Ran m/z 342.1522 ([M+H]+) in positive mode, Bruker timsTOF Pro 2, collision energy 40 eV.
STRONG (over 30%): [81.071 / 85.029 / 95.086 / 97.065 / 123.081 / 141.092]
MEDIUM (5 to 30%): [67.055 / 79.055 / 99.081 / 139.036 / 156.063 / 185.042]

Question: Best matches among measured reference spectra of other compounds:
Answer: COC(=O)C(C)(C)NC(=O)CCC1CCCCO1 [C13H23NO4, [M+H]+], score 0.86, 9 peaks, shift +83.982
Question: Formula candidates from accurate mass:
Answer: C17H21F2NO4 (+3.1 ppm), C11H23N3O9 (+4.4 ppm), C14H25F2NO4S (-6.8 ppm); 49 CHNOPSFCl formulas within 10 ppm
Question: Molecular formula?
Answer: C17H21F2NO4
Question: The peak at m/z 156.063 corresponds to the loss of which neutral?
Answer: C9H14O4
Question: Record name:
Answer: 2-(2,5-difluorophenyl)-2-[3-(oxan-2-yl)propanamido]propanoic acid
Question: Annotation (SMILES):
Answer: CC(NC(=O)CCC1CCCCO1)(C(=O)O)c1cc(F)ccc1F
